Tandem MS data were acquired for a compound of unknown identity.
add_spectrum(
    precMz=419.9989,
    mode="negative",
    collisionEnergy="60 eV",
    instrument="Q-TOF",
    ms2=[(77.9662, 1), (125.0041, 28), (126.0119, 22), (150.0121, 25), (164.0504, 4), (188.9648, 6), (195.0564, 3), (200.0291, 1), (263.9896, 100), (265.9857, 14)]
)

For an [M-H]- ion, the uncharged species has mass 419.9989 + 1.0073 = 421.0062 Da.
Formula: C18H13Cl2N3O3S, +1.7 ppm, RDBE 13 (one of 265 candidates at 10 ppm).
Main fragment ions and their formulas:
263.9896 C12H7ClNO2S-, loss of C6H5ClN2O
126.0119 C6H5ClN-, loss of C12H7ClN2O3S
Product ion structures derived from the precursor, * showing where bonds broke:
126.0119 *Nc1ccc(Cl)cc1
Compound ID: 2-chloro-5-[(4-chlorophenyl)sulfamoyl]-N-(pyridin-3-yl)benzamide; molecular formula C18H13Cl2N3O3S; SMILES O=C(Nc1cccnc1)c1cc(S(=O)(=O)Nc2ccc(Cl)cc2)ccc1Cl
